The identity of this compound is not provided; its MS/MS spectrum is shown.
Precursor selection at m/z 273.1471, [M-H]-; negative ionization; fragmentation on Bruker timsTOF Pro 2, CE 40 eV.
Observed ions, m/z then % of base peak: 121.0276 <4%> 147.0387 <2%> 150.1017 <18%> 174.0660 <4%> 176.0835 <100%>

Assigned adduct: [M-H]-. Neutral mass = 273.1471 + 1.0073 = 274.1544 Da.
There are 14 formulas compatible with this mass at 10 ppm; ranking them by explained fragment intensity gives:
C13H18N6O +0.6 ppm, 98%
C10H19FN6O2 -3.6 ppm, 95%
C15H21F3O -0.3 ppm, 84%
C8H18F4N6 +5.4 ppm, 84%
Highest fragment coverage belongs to C13H18N6O, which deviates by +0.6 ppm and has RDBE 8.
Main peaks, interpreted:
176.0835 C9H10N3O-, loss of C4H7N3
174.0660 C9H8N3O-, loss of C4H9N3
150.1017 C8H12N3-, loss of C5H5N3O
Fragment-to-structure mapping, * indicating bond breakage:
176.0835 *C(=O)Nc1cc(C2CCCC2)[nH]n1
150.1017 *Nc1cc(C2CCCC2)[nH]n1
Annotation: Cn1ccc(NC(=O)Nc2cc(C3CCCC3)[nH]n2)n1, C13H18N6O
